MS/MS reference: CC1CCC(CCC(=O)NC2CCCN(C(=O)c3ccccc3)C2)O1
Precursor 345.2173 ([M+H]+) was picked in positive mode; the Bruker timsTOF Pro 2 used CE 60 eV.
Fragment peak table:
MZ | 67.0543 | 77.0387 | 79.0543 | 81.0699 | 84.0808 | 93.0698 | 95.0854 | 105.0338 | 188.1079
INTENSITY | 41 | 534 | 86 | 198 | 50 | 22 | 108 | 1000 | 31
Ion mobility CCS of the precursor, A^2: 188.7
